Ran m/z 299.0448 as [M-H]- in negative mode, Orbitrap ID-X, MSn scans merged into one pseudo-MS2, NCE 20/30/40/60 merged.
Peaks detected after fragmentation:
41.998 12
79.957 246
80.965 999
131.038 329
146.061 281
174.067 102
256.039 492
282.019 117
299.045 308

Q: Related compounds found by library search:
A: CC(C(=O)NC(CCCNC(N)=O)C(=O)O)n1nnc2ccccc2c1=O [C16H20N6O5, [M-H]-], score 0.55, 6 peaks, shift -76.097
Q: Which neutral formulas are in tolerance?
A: C11H5FN8O2 (+0.4 ppm), C12H9N6O2P (-1.3 ppm), C10H12N4O5S (-2.5 ppm), C9H15F2N2O3PS (+3.9 ppm); 33 CHNOPSFCl formulas within 5 ppm
Q: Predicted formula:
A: C10H12N4O5S
Q: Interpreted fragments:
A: 256.039 C9H10N3O4S-; 131.038 C8H5NO-; 80.965 HO3S-
Q: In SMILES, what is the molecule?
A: CN1c2cc(O)c(N=NC(N)=O)cc2CC1S(=O)(=O)O
Q: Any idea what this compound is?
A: Carbazochrome sulfonic acid
